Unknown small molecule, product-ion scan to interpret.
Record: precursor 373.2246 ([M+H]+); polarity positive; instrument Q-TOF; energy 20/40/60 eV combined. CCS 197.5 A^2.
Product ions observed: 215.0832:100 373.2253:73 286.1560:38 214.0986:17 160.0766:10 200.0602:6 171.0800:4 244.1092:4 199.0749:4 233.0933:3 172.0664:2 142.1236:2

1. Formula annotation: C20H28N4O3
2. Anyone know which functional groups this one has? amide, methoxy, tertiary amine, benzene ring, morpholine, imidazole
3. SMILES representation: C(NC(=O)c1nc(-c2cccc(OC)c2)[nH]c1C)C(C)CN1CCOCC1
